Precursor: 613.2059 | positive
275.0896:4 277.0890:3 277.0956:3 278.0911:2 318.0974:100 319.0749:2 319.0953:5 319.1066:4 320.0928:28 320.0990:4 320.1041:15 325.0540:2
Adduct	[2M+Na]+
Formula	C14H18ClN3O2
Instrument	Bruker timsTOF Pro 2
Collision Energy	60 eV
Ccs	237.0
